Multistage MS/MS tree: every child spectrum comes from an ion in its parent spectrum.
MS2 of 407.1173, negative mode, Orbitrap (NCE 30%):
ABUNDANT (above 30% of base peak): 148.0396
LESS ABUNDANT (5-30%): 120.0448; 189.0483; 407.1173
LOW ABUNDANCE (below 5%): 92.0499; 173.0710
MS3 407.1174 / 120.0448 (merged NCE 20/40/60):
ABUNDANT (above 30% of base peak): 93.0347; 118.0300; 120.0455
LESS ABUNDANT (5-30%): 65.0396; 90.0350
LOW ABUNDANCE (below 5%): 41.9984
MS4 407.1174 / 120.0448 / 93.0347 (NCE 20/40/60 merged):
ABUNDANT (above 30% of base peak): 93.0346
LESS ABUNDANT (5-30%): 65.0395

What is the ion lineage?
C21H19N4O3S-, minus C14H13N3O2S gives C7H6NO-, minus CHN gives C6H5O-
- Ionization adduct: [M-H]-
- Neutral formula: C21H20N4O3S
- Translate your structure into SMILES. O=C(Cn1c(=O)oc2ccccc21)NCCn1nc(-c2cccs2)cc1C1CC1
